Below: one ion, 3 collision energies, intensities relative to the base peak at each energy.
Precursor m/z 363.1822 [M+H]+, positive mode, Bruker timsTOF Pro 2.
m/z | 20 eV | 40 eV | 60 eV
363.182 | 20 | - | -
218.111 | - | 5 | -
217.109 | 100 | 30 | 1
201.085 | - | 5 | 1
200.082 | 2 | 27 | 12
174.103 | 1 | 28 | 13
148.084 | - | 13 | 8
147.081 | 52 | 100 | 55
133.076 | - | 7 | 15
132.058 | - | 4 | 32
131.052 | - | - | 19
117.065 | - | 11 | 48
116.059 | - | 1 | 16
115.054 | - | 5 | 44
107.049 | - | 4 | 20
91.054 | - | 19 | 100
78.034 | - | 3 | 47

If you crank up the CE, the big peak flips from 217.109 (C11H13N4O+) to 91.054 (C7H7+).
Formula	C21H22N4O2
Smiles	CCc1c(C(=O)NC2CCc3c(OC)cccc32)cnn1-c1ccccn1
